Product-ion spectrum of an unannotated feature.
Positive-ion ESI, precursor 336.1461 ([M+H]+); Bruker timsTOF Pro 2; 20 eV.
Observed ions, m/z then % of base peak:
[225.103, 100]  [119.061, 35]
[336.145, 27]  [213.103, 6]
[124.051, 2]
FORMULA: C18H17N5O2
SMILES: CN(C(=O)c1ccncc1)c1ccc(CNC(=O)c2cc[nH]n2)cc1
